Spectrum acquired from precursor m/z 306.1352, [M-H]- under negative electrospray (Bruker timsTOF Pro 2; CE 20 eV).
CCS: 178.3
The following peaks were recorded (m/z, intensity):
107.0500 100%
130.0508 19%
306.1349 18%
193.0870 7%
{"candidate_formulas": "C16H21NO5 (+1.6 ppm), C13H22FNO6 (-2.1 ppm), C7H20F3N7OS (+7.4 ppm), C16H22ClN3O (-8.7 ppm); 24 CHNOPSFCl formulas within 10 ppm", "formula": "C16H21NO5", "rdbe": "7", "smiles": "Cc1ccccc1OCCCC(=O)N1CCOCC1C(=O)O"}
